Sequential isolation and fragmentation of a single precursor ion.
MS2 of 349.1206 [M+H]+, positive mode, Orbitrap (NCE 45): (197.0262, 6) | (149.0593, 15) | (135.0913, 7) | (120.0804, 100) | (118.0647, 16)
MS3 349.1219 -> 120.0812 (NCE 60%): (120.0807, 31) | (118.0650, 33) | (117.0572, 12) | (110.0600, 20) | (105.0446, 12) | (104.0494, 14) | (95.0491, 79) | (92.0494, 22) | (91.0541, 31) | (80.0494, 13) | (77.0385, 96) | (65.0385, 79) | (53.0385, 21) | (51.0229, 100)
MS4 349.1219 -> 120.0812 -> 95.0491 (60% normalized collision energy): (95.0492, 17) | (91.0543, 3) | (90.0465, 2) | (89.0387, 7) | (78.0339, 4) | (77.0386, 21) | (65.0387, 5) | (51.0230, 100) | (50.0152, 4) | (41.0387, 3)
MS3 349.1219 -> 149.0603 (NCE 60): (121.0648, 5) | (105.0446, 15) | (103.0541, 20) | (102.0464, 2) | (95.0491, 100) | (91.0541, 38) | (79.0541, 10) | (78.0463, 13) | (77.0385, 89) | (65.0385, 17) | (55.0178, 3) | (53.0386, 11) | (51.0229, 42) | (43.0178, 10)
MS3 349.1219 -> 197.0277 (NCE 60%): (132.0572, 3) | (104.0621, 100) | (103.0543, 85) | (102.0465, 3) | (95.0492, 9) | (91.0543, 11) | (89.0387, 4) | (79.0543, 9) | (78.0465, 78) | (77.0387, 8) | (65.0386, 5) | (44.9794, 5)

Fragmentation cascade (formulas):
C17H21N2O4S+ -(C9H11NO4S)-> C8H10N+
C17H21N2O4S+ -(C8H12N2O2S)-> C9H9O2+
C17H21N2O4S+ -(C8H12N2O)-> C9H9O3S+
Molecular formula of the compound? C17H20N2O4S. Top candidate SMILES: CCc1cccnc1CNS(=O)(=O)c1cc(C(=O)O)cc(C)c1C.
